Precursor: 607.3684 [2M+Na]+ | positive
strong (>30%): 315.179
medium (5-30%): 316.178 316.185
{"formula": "C15H24N4O2", "instrument": "Bruker timsTOF Pro 2", "collision_energy": "20 eV", "ccs": "251.8"}
